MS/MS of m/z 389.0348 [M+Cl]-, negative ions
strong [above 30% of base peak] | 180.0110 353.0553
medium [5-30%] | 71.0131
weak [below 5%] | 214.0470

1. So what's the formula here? C16H13F3N2O2S
2. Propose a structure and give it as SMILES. O=C(Nc1ccccc1C(F)(F)F)C1CN(C(=O)c2cccs2)C1
3. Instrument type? Orbitrap ID-X
4. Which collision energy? NCE 20
